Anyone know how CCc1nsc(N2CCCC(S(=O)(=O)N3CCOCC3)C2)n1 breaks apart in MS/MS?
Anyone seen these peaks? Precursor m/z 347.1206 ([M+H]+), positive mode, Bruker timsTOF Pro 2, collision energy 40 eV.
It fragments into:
         m/z     Int. (%)
=========================
     108.069            7
     109.076           12
     114.037           26
     141.048           25
     142.044           47
     168.059           18
     196.091          100
